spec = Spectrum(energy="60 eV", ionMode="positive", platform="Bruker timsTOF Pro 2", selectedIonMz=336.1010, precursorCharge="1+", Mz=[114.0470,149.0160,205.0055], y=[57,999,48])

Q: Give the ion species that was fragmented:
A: [M+H]+
Q: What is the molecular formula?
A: C17H18ClNO4
Q: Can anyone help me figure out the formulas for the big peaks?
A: 205.0055 C11H6ClO2+; 149.0160 C9H6Cl+; 114.0470 C9H6+
Q: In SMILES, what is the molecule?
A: COC1CCOCC1NC(=O)c1ccc(-c2ccccc2Cl)o1
